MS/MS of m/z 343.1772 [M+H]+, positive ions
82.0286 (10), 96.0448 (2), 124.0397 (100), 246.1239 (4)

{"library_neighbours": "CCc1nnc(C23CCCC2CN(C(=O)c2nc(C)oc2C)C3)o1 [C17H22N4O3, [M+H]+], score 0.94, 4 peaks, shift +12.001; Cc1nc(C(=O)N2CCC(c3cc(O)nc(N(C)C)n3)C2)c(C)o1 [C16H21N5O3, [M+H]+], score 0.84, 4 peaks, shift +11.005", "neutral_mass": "342.1692", "formula": "C18H22N4O3", "fragments": "246.1239 C13H16N3O2+; 124.0397 C6H6NO2+; 82.0286 C4H4NO+", "rdbe": "10", "smiles": "Cc1nc(C(=O)N2CC3CCCC3(c3nnc(C4CC4)o3)C2)c(C)o1", "instrument": "Bruker timsTOF Pro 2", "collision_energy": "40 eV", "ccs": "182.5"}
